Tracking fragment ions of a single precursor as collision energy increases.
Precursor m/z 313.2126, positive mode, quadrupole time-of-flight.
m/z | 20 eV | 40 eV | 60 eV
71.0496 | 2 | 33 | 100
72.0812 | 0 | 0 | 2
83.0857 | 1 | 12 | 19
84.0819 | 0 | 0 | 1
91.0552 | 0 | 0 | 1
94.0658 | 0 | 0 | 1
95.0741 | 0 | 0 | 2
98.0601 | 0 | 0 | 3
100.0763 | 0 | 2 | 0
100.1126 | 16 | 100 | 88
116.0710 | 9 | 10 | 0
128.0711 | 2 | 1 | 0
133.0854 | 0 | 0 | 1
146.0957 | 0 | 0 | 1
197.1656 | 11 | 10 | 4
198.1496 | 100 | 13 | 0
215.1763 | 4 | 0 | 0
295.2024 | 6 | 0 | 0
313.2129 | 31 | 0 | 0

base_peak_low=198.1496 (C11H20NO2+); base_peak_high=71.0496 (C4H7O+)
- Adduct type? [M+H]+
- Exercise: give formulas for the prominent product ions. 198.1496 C11H20NO2+, 197.1656 C11H21N2O+, 100.1126 C6H14N+, 83.0857 C6H11+, 71.0496 C4H7O+
- What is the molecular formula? C16H28N2O4
- Which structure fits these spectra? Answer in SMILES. O1CCCC1C(=O)NCC(C)(CCC)NC(=O)C1CCCO1
